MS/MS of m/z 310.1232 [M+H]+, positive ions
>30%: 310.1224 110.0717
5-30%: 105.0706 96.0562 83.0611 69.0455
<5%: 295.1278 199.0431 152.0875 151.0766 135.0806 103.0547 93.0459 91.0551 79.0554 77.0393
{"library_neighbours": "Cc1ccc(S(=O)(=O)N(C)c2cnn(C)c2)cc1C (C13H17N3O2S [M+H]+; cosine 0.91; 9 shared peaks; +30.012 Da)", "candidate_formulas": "C19H16FNO2 (-1.9 ppm), C14H19N3O3S (+3.9 ppm), C7H19F3N5O3P (-5.9 ppm); 39 CHNOPSFCl formulas within 10 ppm", "formula": "C14H19N3O3S", "fragments": "199.0431 C9H11O3S+, 110.0717 C5H8N3+, 105.0706 C8H9+, 96.0562 C4H6N3+, 83.0611 C4H7N2+, 69.0455 C3H5N2+", "diagnostic_ions": "77.0393 = phenyl", "smiles": "COc1c(C)cc(S(=O)(=O)N(C)c2cnn(C)c2)cc1C", "instrument": "Bruker timsTOF Pro 2", "collision_energy": "stepped 20/40/60 eV", "ccs": "177.8"}
